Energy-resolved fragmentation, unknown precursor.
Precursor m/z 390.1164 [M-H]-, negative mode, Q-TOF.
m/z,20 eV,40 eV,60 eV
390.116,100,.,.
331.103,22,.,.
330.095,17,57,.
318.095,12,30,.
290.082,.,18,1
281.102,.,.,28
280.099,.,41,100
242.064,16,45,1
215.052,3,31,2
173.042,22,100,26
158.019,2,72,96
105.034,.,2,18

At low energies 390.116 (C20H18F2NO5-) dominates the spectrum; 280.099 (C14H15FNO4-) does so at high energies.
fragments: 330.095 C18H14F2NO3-; 318.095 C17H14F2NO3-; 290.082 C18H12NO3-; 280.099 C14H15FNO4-; 242.064 C11H10F2NO3-; 173.042 C8H7F2O2-; 158.019 C7H4F2O2-; 105.034 C7H5O-
formula: C20H19F2NO5
smiles: OC(=O)C1CCC(c2ccccc2)N1C(=O)c1ccc(OC(F)F)c(OC)c1
name: (5S)-1-[4-(difluoromethoxy)-3-methoxybenzoyl]-5-phenylpyrrolidine-2-carboxylic acid
